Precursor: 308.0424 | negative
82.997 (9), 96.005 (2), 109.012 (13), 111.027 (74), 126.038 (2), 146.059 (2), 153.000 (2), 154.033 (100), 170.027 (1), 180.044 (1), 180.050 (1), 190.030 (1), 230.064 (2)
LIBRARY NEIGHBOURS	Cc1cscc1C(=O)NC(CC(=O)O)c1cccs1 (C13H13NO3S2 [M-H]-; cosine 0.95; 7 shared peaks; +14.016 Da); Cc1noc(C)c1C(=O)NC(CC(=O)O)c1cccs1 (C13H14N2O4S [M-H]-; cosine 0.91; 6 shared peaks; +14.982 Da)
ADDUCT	[M-H]-
CANDIDATE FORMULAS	C7H17Cl2N3O6 (+0.8 ppm), C14H15NO3S2 (+1.1 ppm), C7H12F4N3O4P (-1.5 ppm), C7H4F5N9 (-4.2 ppm); 61 CHNOPSFCl formulas within 10 ppm
FORMULA	C14H15NO3S2
RDBE	8
NAME	3-[(2,5-dimethylthiophen-3-yl)formamido]-3-(thiophen-2-yl)propanoic acid
SMILES	Cc1cc(C(=O)NC(CC(=O)O)c2cccs2)c(C)s1
INSTRUMENT	Bruker timsTOF Pro 2
COLLISION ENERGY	40 eV
CCS	176.1
